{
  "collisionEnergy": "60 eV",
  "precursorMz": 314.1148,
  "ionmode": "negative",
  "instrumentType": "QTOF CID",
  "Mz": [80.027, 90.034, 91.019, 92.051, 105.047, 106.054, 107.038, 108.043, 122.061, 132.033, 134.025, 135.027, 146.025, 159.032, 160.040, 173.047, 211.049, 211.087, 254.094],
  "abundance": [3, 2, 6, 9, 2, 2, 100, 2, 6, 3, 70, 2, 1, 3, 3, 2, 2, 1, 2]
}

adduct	[M-H]-
neutral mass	315.1219
formula	C16H17N3O4
rdbe	10
groups	carboxylic acid; amide; methoxy; benzene ring; pyrazole
smiles	COc1cc(NC(=O)C2CC2c2cnn(C)c2)ccc1C(=O)O
